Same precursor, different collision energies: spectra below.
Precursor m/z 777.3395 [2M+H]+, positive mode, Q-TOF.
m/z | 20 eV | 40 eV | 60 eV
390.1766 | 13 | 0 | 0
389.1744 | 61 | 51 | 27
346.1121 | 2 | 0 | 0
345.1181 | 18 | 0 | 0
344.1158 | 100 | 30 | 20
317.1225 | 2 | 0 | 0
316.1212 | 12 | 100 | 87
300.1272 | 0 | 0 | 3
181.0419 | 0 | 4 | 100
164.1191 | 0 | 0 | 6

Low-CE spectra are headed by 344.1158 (C18H19ClN3O2+); high-CE spectra are headed by 181.0419 (C10H10ClO+).
Q: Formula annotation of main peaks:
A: 344.1158 C18H19ClN3O2+, 316.1212 C17H19ClN3O+, 181.0419 C10H10ClO+
Q: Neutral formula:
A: C20H25ClN4O2
Q: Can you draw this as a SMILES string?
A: CC(C)c1ccc(C(=O)N2CCc3c(cnn3C)C2C(=O)N(C)C)cc1Cl
